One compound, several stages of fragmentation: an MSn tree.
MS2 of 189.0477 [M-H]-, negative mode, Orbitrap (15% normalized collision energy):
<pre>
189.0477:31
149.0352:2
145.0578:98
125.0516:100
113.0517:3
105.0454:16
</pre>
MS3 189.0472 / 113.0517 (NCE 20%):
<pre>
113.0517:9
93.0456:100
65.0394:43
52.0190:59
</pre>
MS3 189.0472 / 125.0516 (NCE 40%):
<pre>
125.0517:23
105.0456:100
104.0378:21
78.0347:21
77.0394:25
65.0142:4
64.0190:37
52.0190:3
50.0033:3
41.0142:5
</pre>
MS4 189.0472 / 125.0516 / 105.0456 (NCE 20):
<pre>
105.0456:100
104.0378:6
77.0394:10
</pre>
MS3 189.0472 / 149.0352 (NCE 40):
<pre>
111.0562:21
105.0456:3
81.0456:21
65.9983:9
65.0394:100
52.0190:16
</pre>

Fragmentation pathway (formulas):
C7H7F2N2O2-, minus C2HFO2 gives C5H6FN2-
C7H7F2N2O2-, minus CHFO2 gives C6H6FN2-, minus FH gives C6H5N2-
C7H7F2N2O2-, minus F2H2 gives C7H5N2O2-
Top-ranked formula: C7H8F2N2O2
Write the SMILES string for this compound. Cc1cc(C(F)F)n(CC(=O)O)n1
